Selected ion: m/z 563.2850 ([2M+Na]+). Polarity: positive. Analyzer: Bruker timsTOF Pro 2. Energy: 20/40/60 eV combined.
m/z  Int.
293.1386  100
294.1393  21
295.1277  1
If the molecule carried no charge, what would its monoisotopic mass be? 270.1481. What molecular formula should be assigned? C15H18N4O.
